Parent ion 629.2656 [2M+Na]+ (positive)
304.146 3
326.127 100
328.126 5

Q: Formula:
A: C16H18FN3O2
Q: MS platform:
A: Bruker timsTOF Pro 2
Q: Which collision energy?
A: 20 eV
